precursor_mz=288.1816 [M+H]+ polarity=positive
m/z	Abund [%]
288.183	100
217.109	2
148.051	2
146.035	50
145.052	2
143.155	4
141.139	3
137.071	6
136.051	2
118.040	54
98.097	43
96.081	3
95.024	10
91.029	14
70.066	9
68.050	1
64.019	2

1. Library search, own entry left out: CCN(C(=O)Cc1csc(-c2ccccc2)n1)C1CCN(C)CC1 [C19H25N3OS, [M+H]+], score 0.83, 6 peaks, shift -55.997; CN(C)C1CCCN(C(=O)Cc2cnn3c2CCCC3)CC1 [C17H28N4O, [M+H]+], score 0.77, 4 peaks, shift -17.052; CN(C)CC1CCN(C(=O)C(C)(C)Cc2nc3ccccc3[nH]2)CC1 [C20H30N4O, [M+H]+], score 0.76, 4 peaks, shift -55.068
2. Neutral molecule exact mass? 287.1746
3. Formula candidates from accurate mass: C15H29NS2 (+0.6 ppm), C15H21N5O (-1.0 ppm), C14H25NO5 (+3.7 ppm), C14H26ClN3O (-7.4 ppm), C15H26FNOS (+8.4 ppm); 10 CHNOPSFCl formulas within 10 ppm
4. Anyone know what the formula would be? C15H21N5O
5. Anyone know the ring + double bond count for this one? 8
6. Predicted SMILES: CCN1CCC(N(CC)C(=O)c2cncc3nc[nH]c23)C1
7. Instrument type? Bruker timsTOF Pro 2
8. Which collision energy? stepped 20/40/60 eV
9. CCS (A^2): 168.9
